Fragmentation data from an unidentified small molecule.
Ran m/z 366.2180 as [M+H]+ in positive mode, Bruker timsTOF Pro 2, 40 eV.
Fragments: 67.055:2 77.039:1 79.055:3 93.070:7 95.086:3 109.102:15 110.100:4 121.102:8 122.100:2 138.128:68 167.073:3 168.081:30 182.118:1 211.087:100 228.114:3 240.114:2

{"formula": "C22H27N3O2", "smiles": "O=C(NCc1cccc(-c2ccccn2)c1)N1CCC2(O)CCCCC2C1", "name": "4a-hydroxy-N-{[3-(pyridin-2-yl)phenyl]methyl}-decahydroisoquinoline-2-carboxamide"}
